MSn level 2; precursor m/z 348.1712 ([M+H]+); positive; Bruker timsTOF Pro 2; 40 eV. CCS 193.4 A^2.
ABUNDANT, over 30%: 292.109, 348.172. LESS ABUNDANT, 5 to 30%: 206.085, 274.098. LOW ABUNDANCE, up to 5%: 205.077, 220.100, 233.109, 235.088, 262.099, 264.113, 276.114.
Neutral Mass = 347.1634
Precursor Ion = C21H22N3O2+
Fragments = 292.109 C17H14N3O2+; 274.098 C17H12N3O+; 220.100 C15H12N2+; 206.085 C14H10N2+
Formula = C21H21N3O2
Rdbe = 13
Groups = amide, benzene ring, pyridine, morpholine
Smiles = C1OCCN(C(=O)c2cc(-c3ccncc3)nc3ccccc23)C1(C)C
